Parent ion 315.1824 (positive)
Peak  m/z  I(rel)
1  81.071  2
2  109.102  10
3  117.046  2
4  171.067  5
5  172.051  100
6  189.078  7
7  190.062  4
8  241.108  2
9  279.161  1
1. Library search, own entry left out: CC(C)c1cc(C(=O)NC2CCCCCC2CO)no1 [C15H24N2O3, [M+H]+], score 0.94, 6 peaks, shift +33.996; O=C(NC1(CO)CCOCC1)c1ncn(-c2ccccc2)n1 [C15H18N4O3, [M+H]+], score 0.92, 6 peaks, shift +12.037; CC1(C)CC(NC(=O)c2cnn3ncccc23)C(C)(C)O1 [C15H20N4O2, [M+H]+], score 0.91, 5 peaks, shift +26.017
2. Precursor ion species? [M+H]+
3. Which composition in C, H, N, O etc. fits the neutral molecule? C17H22N4O2
4. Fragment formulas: 189.078 C9H9N4O+, 172.051 C9H6N3O+, 171.067 C9H7N4+, 109.102 C8H13+
5. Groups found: amide; benzene ring
6. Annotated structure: CC1(C)CC(NC(=O)c2ncn(-c3ccccc3)n2)C(C)(C)O1
7. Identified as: 1-phenyl-N-(2,2,5,5-tetramethyloxolan-3-yl)-1H-1,2,4-triazole-3-carboxamide
8. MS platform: Bruker timsTOF Pro 2
9. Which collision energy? 40 eV
10. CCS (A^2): 180.8
